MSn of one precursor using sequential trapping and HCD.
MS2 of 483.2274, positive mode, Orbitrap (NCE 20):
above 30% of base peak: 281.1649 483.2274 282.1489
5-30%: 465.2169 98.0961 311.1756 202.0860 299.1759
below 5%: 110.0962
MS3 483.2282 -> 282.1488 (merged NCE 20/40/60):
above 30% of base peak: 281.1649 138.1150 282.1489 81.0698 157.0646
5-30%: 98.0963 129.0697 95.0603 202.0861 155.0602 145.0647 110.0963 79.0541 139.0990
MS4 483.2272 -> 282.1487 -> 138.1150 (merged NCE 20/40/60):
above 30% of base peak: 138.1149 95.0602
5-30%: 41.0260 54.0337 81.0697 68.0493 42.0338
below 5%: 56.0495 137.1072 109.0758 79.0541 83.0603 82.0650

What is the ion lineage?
C30H31N2O4+ -(C12H11NO2)-> C18H20NO2+
Q: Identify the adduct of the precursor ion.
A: [M+H]+
Q: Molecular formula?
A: C30H30N2O4
Q: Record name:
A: 2-(2-naphthyloxy)-N-(2-{[(2-naphthyloxy)acetyl]amino}cyclohexyl)acetamide
Q: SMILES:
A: O=C(COc1ccc2ccccc2c1)NC1CCCCC1NC(=O)COc1ccc2ccccc2c1
